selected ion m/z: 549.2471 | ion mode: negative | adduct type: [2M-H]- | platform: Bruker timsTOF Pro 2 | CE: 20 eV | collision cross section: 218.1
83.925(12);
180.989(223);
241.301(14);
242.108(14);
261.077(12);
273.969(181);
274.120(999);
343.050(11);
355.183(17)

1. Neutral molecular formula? C14H17N3O3
